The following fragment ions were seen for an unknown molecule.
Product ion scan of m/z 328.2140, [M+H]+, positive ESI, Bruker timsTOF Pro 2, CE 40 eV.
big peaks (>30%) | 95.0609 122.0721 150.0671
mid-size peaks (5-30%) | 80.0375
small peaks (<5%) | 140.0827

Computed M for [M+H]+: 328.2140 - 1.0073 = 327.2067
Against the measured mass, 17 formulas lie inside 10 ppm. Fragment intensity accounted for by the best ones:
C15H26FN5O2 -1.0 ppm, 100%
C18H25N5O +2.5 ppm, 100%
C16H30N3O2P -2.6 ppm, 100%
C17H30ClN3O -3.1 ppm, 100%
Parsimony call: C18H25N5O (+2.5 ppm, RDBE 9) beats C15H26FN5O2, which covers the fragments equally but needs more heteroatom kinds.
Annotated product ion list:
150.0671 C7H8N3O+, loss of C11H18N2
122.0721 C6H8N3+, loss of C12H18N2O
95.0609 C5H7N2+, loss of C13H19N3O
80.0375 C4H4N2+, loss of C14H22N3O
Fragments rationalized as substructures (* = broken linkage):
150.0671 *C(=O)c1cnc(N(C)C)cn1
122.0721 *c1cnc(N(C)C)cn1
80.0375 *c1cnc(*)cn1
Structure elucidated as Cc1ccc(C(CNC(=O)c2cnc(N(C)C)cn2)N(C)C)cc1; its formula is C18H25N5O.
